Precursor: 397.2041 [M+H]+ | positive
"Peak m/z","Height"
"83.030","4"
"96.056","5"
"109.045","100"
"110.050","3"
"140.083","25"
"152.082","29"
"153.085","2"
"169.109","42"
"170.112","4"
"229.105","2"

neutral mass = 396.1962
formula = C22H25FN4O2
precursor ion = C22H26FN4O2+
fragments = 169.109 C7H13N4O+; 152.082 C7H10N3O+; 109.045 C7H6F+; 96.056 C4H6N3+
diagnostic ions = 109.045 = fluorobenzyl
smiles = CC(NCc1nnc2n1CCOCC2)c1ccc(OCc2ccc(F)cc2)cc1
instrument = Bruker timsTOF Pro 2
collision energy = 40 eV
ccs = 268.7
